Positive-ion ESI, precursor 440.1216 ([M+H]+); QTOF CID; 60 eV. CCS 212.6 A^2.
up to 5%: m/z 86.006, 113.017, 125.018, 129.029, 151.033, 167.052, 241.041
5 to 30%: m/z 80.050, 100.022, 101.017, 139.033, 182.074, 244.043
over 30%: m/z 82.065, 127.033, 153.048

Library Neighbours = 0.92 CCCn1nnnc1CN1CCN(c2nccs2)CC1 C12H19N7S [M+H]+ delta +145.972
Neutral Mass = 439.1137
Formula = C21H21N5O2S2
Fragments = 182.074 C8H12N3S+; 153.048 C7H9N2S+; 139.033 C6H7N2S+; 127.033 C5H7N2S+; 125.018 C5H5N2S+; 101.017 C3H5N2S+; 82.065 C5H8N+; 80.050 C5H6N+
Groups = methoxy; tertiary amine; benzene ring; piperazine; thiophene; thiazole; pyrimidine
Smiles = c1(CN2CCN(c3nccs3)CC2)nc2cc(-c3ccc(OC)cc3)sc2c(=O)[nH]1
Name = 6-(4-methoxyphenyl)-2-{[4-(1,3-thiazol-2-yl)piperazin-1-yl]methyl}-3H,4H-thieno[3,2-d]pyrimidin-4-one
